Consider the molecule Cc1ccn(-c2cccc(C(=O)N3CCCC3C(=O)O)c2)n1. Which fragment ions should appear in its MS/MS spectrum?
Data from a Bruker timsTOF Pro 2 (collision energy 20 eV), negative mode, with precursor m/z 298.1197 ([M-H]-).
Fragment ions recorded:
abundant (>30%) | 157.0772 [C10H9N2-], 213.1036 [C13H13N2O-], 226.0985 [C13H12N3O-], 252.1138 [C15H14N3O-], 254.1298 [C15H16N3O-], 298.1200 [C16H16N3O3-]
less abundant (5-30%) | 185.0719 [C11H9N2O-], 211.0877 [C13H11N2O-]
Collision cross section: 173.5
